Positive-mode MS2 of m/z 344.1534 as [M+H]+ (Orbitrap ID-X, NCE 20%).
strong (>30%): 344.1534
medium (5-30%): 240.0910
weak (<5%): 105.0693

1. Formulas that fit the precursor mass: C17H21N5OS (-1.6 ppm), C11H24Cl2FN7 (+2.0 ppm), C19H22ClN3O (+2.9 ppm); 22 CHNOPSFCl formulas within 5 ppm
2. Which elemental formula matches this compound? C17H21N5OS
3. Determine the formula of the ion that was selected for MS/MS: C17H22N5OS+
4. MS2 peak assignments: 240.0910 C9H14N5OS+
5. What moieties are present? methoxy; thioether; benzene ring; pyrazole
6. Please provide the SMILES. CCn1c(SCCc2ccccc2)nnc1-c1cn(C)nc1OC
